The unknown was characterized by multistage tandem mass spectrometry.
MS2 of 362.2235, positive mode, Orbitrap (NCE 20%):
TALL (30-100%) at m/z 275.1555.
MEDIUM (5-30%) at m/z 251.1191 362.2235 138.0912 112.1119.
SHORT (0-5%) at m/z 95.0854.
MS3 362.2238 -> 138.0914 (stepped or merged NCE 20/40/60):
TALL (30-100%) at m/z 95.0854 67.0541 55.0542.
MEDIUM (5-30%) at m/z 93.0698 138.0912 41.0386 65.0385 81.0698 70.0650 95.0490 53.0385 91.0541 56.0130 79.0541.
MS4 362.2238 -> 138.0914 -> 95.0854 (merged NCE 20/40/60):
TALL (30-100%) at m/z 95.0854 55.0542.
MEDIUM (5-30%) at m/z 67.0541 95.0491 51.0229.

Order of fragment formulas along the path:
C20H29FN3O2+ -(C12H17FN2O)-> C8H12NO+ -(CHNO)-> C7H11+
Adduct: [M+H]+
Formula: C20H28FN3O2
Name: 3-cyclopropyl-N-[2-(2-fluorophenyl)-2-(morpholin-4-yl)ethyl]pyrrolidine-1-carboxamide
Smiles: O=C(NCC(c1ccccc1F)N1CCOCC1)N1CCC(C2CC2)C1
